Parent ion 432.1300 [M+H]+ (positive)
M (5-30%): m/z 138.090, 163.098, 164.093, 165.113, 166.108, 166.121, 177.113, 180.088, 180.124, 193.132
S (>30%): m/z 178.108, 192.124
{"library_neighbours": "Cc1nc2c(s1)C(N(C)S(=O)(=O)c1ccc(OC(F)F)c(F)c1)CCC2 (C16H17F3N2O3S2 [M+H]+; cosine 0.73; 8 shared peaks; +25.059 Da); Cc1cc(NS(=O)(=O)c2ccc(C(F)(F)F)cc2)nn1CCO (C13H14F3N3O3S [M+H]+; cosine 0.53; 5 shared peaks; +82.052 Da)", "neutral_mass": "431.1239", "candidate_formulas": "C17H17F4N5O4 (+2.5 ppm), C17H20F3N5O3S (-2.7 ppm), C12H23F5N3O6P (-4.0 ppm); 107 CHNOPSFCl formulas within 5 ppm", "formula": "C17H20F3N5O3S", "fragments": "193.132 C9H15N5+; 192.124 C9H14N5+; 180.124 C8H14N5+; 178.108 C8H12N5+; 177.113 C9H13N4+; 165.113 C8H13N4+; 163.098 C8H11N4+; 138.090 C6H10N4+", "smiles": "N1(c2ncc(NS(=O)(=O)c3cccc(C(F)(F)F)c3)c(N(C)C)n2)CCOCC1", "instrument": "Orbitrap ID-X", "collision_energy": "NCE 60%"}
